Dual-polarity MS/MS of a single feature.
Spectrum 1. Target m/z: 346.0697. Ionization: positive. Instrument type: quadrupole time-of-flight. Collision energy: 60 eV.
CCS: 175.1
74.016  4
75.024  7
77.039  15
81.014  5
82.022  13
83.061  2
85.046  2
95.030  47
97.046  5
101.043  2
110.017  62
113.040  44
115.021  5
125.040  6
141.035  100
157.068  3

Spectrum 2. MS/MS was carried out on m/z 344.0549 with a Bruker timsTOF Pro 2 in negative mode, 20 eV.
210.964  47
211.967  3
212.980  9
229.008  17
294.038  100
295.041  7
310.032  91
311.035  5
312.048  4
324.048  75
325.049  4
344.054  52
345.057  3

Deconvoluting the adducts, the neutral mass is 345.0624 from 346.0697 as [M+H]+; 345.0622 from 344.0549 as [M-H]-.
Q: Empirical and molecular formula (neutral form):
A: C13H16FN3O3S2
Q: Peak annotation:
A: from the [M-H]- precursor, 324.048 C13H14N3O3S2-, 312.048 C12H14N3O3S2-, 310.032 C12H12N3O3S2-, 294.038 C12H12N3O2S2-
Q: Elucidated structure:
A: COc1ccc(S(=O)(=O)Nc2nnc(C(C)(C)C)s2)c(F)c1
